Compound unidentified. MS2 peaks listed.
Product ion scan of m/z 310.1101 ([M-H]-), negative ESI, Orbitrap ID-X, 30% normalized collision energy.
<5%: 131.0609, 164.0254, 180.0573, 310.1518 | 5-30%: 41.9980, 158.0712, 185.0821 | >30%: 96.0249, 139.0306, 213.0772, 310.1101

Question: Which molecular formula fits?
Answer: C16H14FN5O
Question: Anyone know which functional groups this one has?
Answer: amide, pyridine, pyrazole, aryl fluoride
Question: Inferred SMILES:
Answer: Cn1cc(-c2ncccc2CNC(=O)c2cncc(F)c2)cn1
